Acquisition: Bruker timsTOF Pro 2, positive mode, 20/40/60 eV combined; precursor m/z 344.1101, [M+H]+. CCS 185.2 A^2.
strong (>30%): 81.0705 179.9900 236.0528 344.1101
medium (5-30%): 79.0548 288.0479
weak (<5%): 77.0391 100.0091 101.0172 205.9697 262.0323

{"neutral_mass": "343.1024", "precursor_ion": "C14H22N3O3S2+", "fragments": "236.0528 C7H14N3O2S2+; 81.0705 C6H9+; 79.0548 C6H7+", "formula": "C14H21N3O3S2", "rdbe": "6", "groups": "amide, sulfonamide, thiazole", "smiles": "CC(C)(C)NS(=O)(=O)c1cnc(NC(=O)C2(C)C=CCC2)s1"}
